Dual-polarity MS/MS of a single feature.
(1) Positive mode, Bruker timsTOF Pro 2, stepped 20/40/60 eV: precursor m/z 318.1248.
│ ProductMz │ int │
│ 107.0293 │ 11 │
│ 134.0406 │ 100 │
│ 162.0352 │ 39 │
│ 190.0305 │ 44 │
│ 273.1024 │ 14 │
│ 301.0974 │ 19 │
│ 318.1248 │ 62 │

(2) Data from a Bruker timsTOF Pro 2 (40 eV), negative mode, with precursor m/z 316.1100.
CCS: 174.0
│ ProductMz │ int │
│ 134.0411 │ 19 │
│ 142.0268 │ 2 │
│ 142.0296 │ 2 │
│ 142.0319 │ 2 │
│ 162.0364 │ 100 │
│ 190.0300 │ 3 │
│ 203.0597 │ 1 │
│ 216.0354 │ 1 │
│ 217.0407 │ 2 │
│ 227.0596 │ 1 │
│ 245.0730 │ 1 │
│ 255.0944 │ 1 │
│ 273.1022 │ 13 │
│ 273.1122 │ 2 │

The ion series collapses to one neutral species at 317.1175 from 318.1248 as [M+H]+; 317.1173 from 316.1100 as [M-H]-.
What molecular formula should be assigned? C16H16FN3O3
Propose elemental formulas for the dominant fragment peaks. from the [M+H]+ precursor, 301.0974 C16H14FN2O3+; 273.1024 C15H14FN2O2+; 190.0305 C10H5FNO2+; 162.0352 C9H5FNO+; 134.0406 C8H5FN+
SMILES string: CC1CN(C(=O)c2cc(=O)[nH]c3cc(F)ccc23)CC1C(N)=O
